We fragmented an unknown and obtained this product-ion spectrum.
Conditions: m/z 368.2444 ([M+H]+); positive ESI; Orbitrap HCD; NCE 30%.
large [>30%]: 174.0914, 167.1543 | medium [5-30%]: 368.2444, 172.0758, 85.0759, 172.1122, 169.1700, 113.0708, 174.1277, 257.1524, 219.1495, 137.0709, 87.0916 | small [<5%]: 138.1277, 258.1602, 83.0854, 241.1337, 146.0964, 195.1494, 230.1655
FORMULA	C21H29N5O
SMILES	CCc1ccc(-n2cc(C(=O)N3CCC(N4CCCCC4)CC3)nn2)cc1
